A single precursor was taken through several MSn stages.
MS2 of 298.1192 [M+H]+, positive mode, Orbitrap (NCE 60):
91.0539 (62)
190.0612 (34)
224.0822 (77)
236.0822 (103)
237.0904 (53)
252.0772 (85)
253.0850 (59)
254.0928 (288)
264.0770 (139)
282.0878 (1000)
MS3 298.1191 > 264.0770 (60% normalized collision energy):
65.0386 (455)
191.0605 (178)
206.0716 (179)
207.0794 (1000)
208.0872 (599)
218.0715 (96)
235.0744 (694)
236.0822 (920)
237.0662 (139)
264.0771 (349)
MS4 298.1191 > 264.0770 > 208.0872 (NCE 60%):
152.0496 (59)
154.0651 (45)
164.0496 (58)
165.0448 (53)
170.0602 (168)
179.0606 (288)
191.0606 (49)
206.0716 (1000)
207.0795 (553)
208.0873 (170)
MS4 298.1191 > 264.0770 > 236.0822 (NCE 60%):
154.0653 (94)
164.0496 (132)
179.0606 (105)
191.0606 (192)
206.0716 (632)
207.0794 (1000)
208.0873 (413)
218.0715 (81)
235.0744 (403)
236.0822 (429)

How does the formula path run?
C16H16N3O3+ -(CH6O)-> C15H10N3O2+ -(C2O2)-> C13H10N3+
C16H16N3O3+ -(CH6O)-> C15H10N3O2+ -(CO)-> C14H10N3O+
Question: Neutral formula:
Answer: C16H15N3O3
Question: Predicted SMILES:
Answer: c12cc(OC)c(OC)cc1ncnc2Nc1cccc(O)c1
Question: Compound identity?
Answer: whi-p180
